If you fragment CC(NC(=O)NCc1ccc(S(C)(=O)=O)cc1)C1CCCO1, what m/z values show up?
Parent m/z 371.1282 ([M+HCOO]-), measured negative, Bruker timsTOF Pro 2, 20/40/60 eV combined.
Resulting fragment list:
Dominant (over 30%) at m/z 325.122 [C15H21N2O4S-]; 155.017 [C7H7O2S-].
Intermediate (5 to 30%) at m/z 210.023 [C9H8NO3S-]; 326.130 [C15H22N2O4S-]; 326.120.
Minor (up to 5%) at m/z 184.043 [C8H10NO2S-].
